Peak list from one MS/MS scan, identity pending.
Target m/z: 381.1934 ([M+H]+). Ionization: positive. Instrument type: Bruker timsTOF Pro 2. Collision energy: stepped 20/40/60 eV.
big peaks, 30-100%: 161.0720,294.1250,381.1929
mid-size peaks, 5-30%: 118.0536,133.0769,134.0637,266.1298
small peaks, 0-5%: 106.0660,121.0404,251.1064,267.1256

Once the [M+H]+ adduct is accounted for, M = 381.1934 - 1.0073 = 380.1861 Da.
Note: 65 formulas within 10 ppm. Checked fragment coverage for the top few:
C14H24N10OS +1.6 ppm, 91%
C21H24N4O3 +3.4 ppm, 97%
C11H22F2N10O3 +4.4 ppm, 65%
C17H28F3N2O2P +5.5 ppm, 65%
C16H25ClN8O +5.6 ppm, 89%
Record: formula C21H24N4O3; mass accuracy +3.4 ppm; RDBE 12; chosen by fragment support.
Major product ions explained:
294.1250 C17H16N3O2+, loss of morpholine (C4H9NO)
266.1298 C16H16N3O+, loss of C5H9NO2
161.0720 C9H9N2O+, loss of C12H16N2O2
133.0769 C8H9N2+, loss of C13H16N2O3
118.0536 C7H6N2+, loss of C14H19N2O3
106.0660 C7H8N+, loss of C14H17N3O3
The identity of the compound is C1CC1Nc1ccc(C(=O)Nc2ccc(C)c(C(=O)N3CCOCC3)c2)cn1, formula C21H24N4O3.
